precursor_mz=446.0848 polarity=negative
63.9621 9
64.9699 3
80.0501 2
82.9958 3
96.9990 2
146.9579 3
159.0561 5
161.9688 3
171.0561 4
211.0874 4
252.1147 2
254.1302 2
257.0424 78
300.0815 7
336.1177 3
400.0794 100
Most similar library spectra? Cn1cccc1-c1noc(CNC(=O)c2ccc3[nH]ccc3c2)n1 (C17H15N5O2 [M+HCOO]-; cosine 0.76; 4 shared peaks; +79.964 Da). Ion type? [M+HCOO]-. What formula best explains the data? C19H19N3O3S2. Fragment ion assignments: 400.0794 C19H18N3O3S2-, 300.0815 C15H14N3O2S-, 257.0424 C10H13N2O2S2-, 211.0874 C13H11N2O-, 171.0561 C10H7N2O-, 161.9688 C4H4NO2S2-, 159.0561 C9H7N2O-, 63.9621 O2S-. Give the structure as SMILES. O=C(c1ccc2cc[nH]c2c1)N1CC2CC1CC2NS(=O)(=O)c1cccs1. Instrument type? Orbitrap ID-X, MSn scans merged into one pseudo-MS2. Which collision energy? stepped or merged NCE 15/20/40/60.
